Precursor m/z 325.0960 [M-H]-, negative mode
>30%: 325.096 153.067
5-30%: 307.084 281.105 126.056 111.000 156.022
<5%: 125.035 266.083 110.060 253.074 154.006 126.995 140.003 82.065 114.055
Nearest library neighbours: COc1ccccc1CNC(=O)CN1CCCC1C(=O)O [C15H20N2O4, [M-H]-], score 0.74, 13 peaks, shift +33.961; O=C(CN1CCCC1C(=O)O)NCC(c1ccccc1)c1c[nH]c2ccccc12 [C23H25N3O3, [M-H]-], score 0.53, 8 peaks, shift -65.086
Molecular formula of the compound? C15H19ClN2O4
Label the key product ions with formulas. 307.084 C15H16ClN2O3-, 281.105 C14H18ClN2O2-, 266.083 C13H15ClN2O2-, 156.022 C7H7ClNO-, 153.067 C7H9N2O2-, 126.056 C6H8NO2-, 125.035 C5H5N2O2-, 111.000 C6H4Cl-
Predicted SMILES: c1c(Cl)ccc(OC)c1CNC(=O)CN1CCCC1C(=O)O
Instrument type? Bruker timsTOF Pro 2
Which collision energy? stepped 20/40/60 eV
CCS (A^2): 245.6
